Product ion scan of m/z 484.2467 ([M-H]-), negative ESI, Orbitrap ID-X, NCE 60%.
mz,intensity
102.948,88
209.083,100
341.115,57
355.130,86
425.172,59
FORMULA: C27H31N7O2
FRAGMENTS: 425.172 C24H21N6O2-; 355.130 C20H15N6O-; 209.083 C12H9N4-
GROUPS: amide, methoxy, tertiary amine, aniline nitrogen, benzene ring, indole, pyrimidine
SMILES: C=CC(=O)Nc1cc(Nc2nccc(-c3c[nH]c4ccccc34)n2)c(OC)cc1N(C)CCN(C)C
